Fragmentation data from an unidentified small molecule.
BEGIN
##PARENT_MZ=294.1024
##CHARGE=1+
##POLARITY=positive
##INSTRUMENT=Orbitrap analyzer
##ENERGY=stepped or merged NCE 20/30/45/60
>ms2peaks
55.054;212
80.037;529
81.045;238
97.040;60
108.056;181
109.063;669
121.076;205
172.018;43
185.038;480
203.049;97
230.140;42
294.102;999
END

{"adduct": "[M+H]+", "precursor_ion": "C12H16N5O2S+", "formula": "C12H15N5O2S", "smiles": "CN(c1cnccn1)S(=O)(=O)c1cnn(C2CCC2)c1"}
